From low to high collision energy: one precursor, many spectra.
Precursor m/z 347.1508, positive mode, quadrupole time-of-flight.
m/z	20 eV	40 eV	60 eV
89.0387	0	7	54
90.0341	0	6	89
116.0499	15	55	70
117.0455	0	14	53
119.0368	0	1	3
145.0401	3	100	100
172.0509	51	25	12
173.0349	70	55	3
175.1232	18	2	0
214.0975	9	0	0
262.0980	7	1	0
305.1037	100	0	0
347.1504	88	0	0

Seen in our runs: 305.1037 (C17H13N4O2+) tops the low-energy scan, 145.0401 (C8H5N2O+) tops the high-energy scan.
ADDUCT	[M+H]+
FORMULA	C20H18N4O2
SMILES	CC(C)N(Cc1ccc(C#N)cc1)C(=O)c1n[nH]c2ccccc2c1=O
